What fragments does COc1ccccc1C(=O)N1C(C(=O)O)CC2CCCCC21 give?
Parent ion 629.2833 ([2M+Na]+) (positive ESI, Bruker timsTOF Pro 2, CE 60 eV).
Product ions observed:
[326.1369 = 100% C17H21NNaO4+ | 175.0376 = 23% C8H8NaO3+]
CCS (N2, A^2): 245.0
